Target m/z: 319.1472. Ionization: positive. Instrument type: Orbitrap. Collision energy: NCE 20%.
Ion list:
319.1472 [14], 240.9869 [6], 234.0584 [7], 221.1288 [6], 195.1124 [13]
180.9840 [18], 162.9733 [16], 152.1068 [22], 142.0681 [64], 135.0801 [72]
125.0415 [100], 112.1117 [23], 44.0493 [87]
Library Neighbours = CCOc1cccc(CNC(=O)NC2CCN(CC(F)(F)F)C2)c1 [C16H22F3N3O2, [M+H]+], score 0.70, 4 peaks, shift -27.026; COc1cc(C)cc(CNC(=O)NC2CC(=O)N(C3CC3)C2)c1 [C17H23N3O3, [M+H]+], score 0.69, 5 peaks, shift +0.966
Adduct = [M+H]+
Formula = C17H22N2O2S
Rdbe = 8
Smiles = COc1ccc(CCNC(=O)NC(C)Cc2cccs2)cc1
